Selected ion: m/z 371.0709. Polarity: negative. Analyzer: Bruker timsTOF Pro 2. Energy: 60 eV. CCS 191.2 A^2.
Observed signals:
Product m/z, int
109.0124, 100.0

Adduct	[M-H]-
Formula	C18H16N2O5S
Groups	carboxylic acid; methoxy; thioether; benzene ring
Smiles	COc1ccc(-c2noc(CSc3ccccc3C(=O)O)n2)cc1OC
